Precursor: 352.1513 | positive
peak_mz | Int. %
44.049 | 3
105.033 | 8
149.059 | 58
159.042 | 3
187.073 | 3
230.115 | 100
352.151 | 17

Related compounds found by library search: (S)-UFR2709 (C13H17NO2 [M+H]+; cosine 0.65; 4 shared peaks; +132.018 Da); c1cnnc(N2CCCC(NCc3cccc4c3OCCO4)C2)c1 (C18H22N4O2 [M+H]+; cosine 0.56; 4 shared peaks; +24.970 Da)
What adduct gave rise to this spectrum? [M+H]+
What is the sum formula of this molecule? C19H20F3NO2
Fragment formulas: 230.115 C12H15F3N+; 149.059 C9H9O2+; 105.033 C7H5O+
Structurally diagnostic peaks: 105.033 = benzoyl
Substructures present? ester, secondary amine, benzene ring, trifluoromethyl
Propose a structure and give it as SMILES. CC(Cc1cccc(C(F)(F)F)c1)NCCOC(=O)c1ccccc1
What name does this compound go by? benfluorex
Which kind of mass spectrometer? Orbitrap ID-X
Which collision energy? NCE 20
